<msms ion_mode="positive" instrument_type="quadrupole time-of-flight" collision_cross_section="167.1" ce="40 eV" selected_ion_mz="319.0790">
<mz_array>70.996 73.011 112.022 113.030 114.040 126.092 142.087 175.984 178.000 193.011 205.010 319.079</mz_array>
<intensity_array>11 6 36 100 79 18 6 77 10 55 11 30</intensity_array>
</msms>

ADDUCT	[M+H]+
FORMULA	C12H18N2O4S2
SMILES	c1(C)nc(C)sc1S(=O)(=O)N1CCC(C(=O)O)C1CC
NAME	1-[(2,4-dimethyl-1,3-thiazol-5-yl)sulfonyl]-2-ethylpyrrolidine-3-carboxylic acid
